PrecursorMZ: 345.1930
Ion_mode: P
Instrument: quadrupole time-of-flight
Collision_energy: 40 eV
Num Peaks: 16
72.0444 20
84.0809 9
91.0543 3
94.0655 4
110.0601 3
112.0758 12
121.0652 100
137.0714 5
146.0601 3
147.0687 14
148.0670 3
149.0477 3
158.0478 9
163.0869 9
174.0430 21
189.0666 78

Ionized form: [M+H]+
Give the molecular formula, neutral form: C18H24N4O3
Structure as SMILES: C1CC(c2nc(Cc3ccc(OC)cc3)no2)CCN1C(=O)N(C)C
